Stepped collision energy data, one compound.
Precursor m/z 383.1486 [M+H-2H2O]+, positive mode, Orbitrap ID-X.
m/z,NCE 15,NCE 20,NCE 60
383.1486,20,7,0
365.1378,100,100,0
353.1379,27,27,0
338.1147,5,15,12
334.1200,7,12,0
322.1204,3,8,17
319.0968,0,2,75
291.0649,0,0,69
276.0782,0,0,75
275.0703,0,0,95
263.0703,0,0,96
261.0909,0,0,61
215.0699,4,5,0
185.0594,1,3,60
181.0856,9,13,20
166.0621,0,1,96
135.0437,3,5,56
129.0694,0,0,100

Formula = C22H26O8
Class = Aryltetralin lignans
Name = Picropodophyllol
Smiles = COc1cc(C2c3cc4c(cc3C(O)C(CO)C2CO)OCO4)cc(OC)c1OC
